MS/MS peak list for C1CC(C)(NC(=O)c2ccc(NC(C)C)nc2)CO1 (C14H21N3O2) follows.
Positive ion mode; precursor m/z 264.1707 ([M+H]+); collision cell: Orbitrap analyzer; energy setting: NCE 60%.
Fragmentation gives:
strong (>30%): 121.0394 [C6H5N2O+] 138.0660 [C6H8N3O+]
medium (5-30%): 66.0336 [C4H4N+] 93.0445 [C5H5N2+] 95.0601 [C5H7N2+] 96.0442 [C5H6NO+] 111.0551 139.0500
weak (<5%): 41.0385 [C3H5+] 43.0178 [C2H3O+] 43.0541 [C3H7+] 69.0445 70.0285 [C3H4NO+] 78.0336 [C5H4N+] 222.1239 [C11H16N3O2+]
